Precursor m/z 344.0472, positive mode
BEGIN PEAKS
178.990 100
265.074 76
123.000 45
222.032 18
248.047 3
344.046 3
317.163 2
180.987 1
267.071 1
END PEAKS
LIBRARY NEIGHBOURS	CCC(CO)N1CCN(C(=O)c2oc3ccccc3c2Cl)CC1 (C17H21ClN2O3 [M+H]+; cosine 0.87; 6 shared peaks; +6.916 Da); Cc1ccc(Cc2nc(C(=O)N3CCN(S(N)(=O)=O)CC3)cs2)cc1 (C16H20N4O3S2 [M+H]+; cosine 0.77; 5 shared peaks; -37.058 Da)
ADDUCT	[M+H]+
NEUTRAL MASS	343.0394
CANDIDATE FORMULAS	C13H14ClN3O4S (+1.7 ppm), C10H15ClFN3O5S (-1.7 ppm), C12H14N3O5PS (+2.2 ppm), C7H16ClF2N3O6S (-5.0 ppm), C12H9N9S2 (-6.7 ppm); 113 CHNOPSFCl formulas within 10 ppm
FORMULA	C13H14ClN3O4S
FRAGMENTS	265.074 C13H14ClN2O2+; 248.047 C13H11ClNO2+; 222.032 C11H9ClNO2+; 178.990 C9H4ClO2+; 123.000 C7H4Cl+
SMILES	NS(=O)(=O)N1CCN(C(=O)c2cc3cc(Cl)ccc3o2)CC1
NAME	4-(5-chloro-1-benzofuran-2-carbonyl)piperazine-1-sulfonamide
INSTRUMENT	Bruker timsTOF Pro 2
COLLISION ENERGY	stepped 20/40/60 eV
CCS	177.2
